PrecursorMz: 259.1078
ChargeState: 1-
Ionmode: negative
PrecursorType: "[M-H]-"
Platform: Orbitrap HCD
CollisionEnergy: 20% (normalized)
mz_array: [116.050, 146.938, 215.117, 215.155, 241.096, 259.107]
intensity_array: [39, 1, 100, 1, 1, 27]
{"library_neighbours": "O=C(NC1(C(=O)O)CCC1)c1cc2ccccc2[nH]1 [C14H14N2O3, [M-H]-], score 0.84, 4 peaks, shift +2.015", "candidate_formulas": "C11H20ClF3O (-1.5 ppm), C12H18F2N2S (-3.1 ppm), C14H16N2O3 (-3.9 ppm); 9 CHNOPSFCl formulas within 5 ppm", "formula": "C14H16N2O3", "precursor_ion": "C14H15N2O3-", "neutral_losses": "CO2 (carbon dioxide) to 215.117", "class": "Amino acids, peptides, and analogues", "smiles": "CCCC(NC(=O)c1cc2ccccc2[nH]1)C(=O)O", "name": "N-(1H-indol-2-ylcarbonyl)norvaline"}
